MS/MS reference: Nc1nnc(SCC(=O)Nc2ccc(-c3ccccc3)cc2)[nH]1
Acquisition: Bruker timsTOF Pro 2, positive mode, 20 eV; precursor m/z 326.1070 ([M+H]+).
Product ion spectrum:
{129.0232, 0.32} C3H5N4S+; {157.0185, 1.00} C4H5N4OS+; {159.0142, 0.05}; {170.0971, 0.24} C12H12N+;
{326.1075, 0.17} C16H16N5OS+
Collision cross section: 180.5
